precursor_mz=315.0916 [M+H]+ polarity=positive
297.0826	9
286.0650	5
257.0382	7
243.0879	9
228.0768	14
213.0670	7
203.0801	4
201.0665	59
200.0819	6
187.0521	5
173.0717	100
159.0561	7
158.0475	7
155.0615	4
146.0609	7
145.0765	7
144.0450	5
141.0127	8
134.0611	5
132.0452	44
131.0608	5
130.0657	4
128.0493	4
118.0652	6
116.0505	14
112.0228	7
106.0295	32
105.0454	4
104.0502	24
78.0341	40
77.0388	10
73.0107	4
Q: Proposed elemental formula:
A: C15H14N4O2S
Q: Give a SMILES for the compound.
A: c1(C)noc2nc(C3CC3)cc(C(=O)Nc3ncc(C)s3)c12
Q: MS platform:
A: Bruker timsTOF Pro 2
Q: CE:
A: 40 eV
Q: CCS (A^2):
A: 178.9
